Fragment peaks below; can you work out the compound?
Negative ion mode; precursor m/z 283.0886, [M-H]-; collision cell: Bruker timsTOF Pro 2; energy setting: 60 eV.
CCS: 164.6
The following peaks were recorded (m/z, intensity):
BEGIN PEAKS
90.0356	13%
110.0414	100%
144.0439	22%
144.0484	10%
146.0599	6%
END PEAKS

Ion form [M-H]-; neutral M computed as 283.0886 + 1.0073 = 284.0959.
32 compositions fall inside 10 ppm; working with C16H13FN2O2 (-0.8 ppm; RDBE 11).
Observed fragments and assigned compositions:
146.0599 C9H8NO-, loss of C7H4FNO
144.0439 C9H6NO-, loss of C7H6FNO
110.0414 C6H5FN-, loss of C10H7NO2
Fragment-to-structure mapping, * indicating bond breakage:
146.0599 *C1CC(=O)Nc2ccccc21
144.0439 *C1CC(=O)Nc2ccccc21
110.0414 *Nc1ccccc1F
This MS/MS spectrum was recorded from O=C1CC(C(=O)Nc2ccccc2F)c2ccccc2N1, which has the formula C16H13FN2O2.
